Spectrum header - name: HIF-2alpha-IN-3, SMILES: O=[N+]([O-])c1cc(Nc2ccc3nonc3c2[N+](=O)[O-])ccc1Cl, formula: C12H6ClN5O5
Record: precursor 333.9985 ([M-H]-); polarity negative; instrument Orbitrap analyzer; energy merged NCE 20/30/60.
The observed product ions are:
333.9971, Intensität 1.00
288.0047, Intensität 0.65
286.9970, Intensität 0.71
271.0010, Intensität 0.06
258.0067, Intensität 0.80
256.9993, Intensität 0.09
241.0043, Intensität 0.14
224.0032, Intensität 0.05
200.0139, Intensität 0.06
195.9916, Intensität 0.05
171.9805, Intensität 0.09
155.9852, Intensität 0.10
150.9829, Intensität 0.09
116.0251, Intensität 0.49
87.0111, Intensität 0.05
74.0033, Intensität 0.08
65.0140, Intensität 0.06
50.0032, Intensität 0.14
45.9931, Intensität 0.19
